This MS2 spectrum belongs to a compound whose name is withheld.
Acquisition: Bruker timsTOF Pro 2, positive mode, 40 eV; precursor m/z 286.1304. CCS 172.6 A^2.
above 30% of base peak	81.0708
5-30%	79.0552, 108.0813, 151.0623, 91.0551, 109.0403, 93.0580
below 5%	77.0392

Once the [M+H]+ adduct is accounted for, M = 286.1304 - 1.0073 = 285.1231 Da.
formula_candidates=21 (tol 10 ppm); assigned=C14H15N5O2; error=+1.9 ppm; rdbe=10
Observed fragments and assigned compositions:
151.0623 C6H7N4O+, loss of C8H9NO
109.0403 C5H5N2O+, loss of C9H11N3O
108.0813 C7H10N+, loss of C7H6N4O2
93.0580 C6H7N+, loss of C8H9N4O2
91.0551 C7H7+, loss of C7H9N5O2
81.0708 C6H9+, loss of C8H7N5O2
79.0552 C6H7+, loss of C8H9N5O2
Which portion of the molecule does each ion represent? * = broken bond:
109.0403 *c1cnc(OC)cn1
108.0813 *C1(C#N)CCCCC1
81.0708 *C1(*)CCCCC1
79.0552 *C1(*)CCCCC1
We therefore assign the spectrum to COc1cnc(-c2noc(C3(C#N)CCCCC3)n2)cn1, a compound of formula C14H15N5O2.
